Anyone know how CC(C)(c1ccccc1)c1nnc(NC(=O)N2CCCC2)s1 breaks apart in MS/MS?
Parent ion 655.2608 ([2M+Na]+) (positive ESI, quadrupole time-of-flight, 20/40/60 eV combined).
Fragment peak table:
Product m/z  RA  annotation
268.0521  125  C12H11N3NaOS+
339.1246  999  C16H20N4NaOS+
